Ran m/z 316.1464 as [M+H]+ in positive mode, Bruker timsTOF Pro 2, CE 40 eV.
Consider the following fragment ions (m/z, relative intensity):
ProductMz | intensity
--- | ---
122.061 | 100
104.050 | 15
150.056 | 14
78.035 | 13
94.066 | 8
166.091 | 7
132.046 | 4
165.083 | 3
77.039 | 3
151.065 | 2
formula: C17H18FN3O2
groups: amide; aniline nitrogen; benzene ring; pyridine; aryl fluoride
name: 4-(3-ethoxypyridine-2-carbonyl)-6-fluoro-1-methyl-1,2,3,4-tetrahydroquinoxaline
smiles: CCOc1cccnc1C(=O)N1CCN(C)c2ccc(F)cc21
